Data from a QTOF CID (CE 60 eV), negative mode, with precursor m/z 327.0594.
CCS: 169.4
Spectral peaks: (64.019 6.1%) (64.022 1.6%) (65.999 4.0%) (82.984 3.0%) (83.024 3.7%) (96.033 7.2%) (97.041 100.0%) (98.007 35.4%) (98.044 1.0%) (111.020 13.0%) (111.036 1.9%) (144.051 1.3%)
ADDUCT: [M-H]-
FORMULA: C12H16N4O3S2
SMILES: Cc1cnc(C(NS(=O)(=O)c2c(N)noc2C)C2CC2)s1
